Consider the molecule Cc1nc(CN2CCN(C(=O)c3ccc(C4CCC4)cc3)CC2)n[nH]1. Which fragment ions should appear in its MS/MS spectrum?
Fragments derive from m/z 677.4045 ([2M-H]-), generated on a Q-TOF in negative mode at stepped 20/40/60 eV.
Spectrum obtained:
- ABUNDANT (> 30 %): 338.1997
- LESS ABUNDANT (5–30 %): 310.1667 243.1510
